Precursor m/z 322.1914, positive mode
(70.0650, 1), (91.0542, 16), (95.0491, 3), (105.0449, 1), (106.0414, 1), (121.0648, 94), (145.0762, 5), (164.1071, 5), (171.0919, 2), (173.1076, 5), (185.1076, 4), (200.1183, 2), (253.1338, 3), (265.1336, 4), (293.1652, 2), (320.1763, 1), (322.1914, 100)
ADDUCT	[M+H]+
NEUTRAL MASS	321.1841
FORMULA	C20H23N3O
FRAGMENTS	173.1076 C11H13N2+, 121.0648 C8H9O+, 91.0542 C7H7+
DIAGNOSTIC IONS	121.0648 = methoxybenzyl, 91.0542 = benzyl/tropylium
RDBE	11
SMILES	COc1ccc(CN2CCCC(c3nc4ccccc4[nH]3)C2)cc1
INSTRUMENT	Orbitrap ID-X
COLLISION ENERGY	merged NCE 20/45/60
